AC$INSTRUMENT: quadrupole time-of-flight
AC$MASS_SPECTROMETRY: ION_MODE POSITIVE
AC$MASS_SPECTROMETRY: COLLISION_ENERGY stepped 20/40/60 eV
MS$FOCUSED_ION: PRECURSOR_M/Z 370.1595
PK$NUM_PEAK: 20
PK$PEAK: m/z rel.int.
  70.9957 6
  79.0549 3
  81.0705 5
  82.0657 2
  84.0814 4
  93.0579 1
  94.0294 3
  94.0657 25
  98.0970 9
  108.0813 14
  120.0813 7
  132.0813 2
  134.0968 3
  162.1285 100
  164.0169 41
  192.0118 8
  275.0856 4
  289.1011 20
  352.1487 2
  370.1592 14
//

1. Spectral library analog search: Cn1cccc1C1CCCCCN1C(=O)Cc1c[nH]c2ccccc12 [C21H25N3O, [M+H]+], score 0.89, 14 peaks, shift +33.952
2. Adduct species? [M+H]+
3. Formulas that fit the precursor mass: C20H23N3O2S (+3.0 ppm), C13H24FN3O8 (-6.8 ppm), C12H22F3N7OS (-9.9 ppm); 76 CHNOPSFCl formulas within 10 ppm
4. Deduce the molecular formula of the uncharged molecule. C20H23N3O2S
5. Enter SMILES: Cn1cccc1C1CCCCCN1C(=O)Cc1csc(-c2ccoc2)n1
6. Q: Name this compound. 2-[2-(furan-3-yl)-1,3-thiazol-4-yl]-1-[2-(1-methyl-1H-pyrrol-2-yl)azepan-1-yl]ethan-1-one
